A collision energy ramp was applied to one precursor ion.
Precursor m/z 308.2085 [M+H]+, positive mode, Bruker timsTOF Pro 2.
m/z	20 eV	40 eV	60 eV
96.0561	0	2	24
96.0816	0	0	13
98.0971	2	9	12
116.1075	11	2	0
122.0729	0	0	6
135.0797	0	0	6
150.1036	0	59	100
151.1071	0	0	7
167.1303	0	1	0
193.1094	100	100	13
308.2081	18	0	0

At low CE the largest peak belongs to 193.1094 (C9H13N4O+); by high CE, 150.1036 (C8H12N3+) is largest.
Fragments	193.1094 C9H13N4O+, 150.1036 C8H12N3+, 116.1075 C6H14NO+, 98.0971 C6H12N+, 96.0816 C6H10N+, 96.0561 C4H6N3+
Formula	C15H25N5O2
Smiles	C1CN(C(=O)NCc2nnc3n2CCCCC3)CC(C)(O)C1
